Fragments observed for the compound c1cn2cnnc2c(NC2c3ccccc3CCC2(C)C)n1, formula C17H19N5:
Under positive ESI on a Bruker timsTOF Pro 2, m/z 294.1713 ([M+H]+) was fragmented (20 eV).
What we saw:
mz,intensity,formula
117.0704,7,C9H9+
136.0624,33,C5H6N5+
159.1174,100,C12H15+
294.1714,10,C17H20N5+
